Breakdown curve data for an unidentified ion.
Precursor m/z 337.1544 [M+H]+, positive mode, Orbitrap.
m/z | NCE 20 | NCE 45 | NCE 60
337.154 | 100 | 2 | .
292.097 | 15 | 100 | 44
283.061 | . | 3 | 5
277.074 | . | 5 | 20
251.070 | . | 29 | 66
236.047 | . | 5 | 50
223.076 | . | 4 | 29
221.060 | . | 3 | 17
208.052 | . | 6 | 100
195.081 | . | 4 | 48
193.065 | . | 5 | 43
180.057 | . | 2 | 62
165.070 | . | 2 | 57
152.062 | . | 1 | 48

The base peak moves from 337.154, C20H21N2O3+, at the lowest energy to 208.052, C14H8O2+, at the highest.
- What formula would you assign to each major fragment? 292.097 C18H14NO3+, 277.074 C17H11NO3+, 251.070 C16H11O3+, 236.047 C15H8O3+, 223.076 C15H11O2+, 221.060 C15H9O2+, 208.052 C14H8O2+, 195.081 C14H11O+
- Anyone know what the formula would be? C20H20N2O3
- Identify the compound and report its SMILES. COc1ccc2occ(C(=O)c3ccc(N=C(C)N(C)C)cc3)c2c1
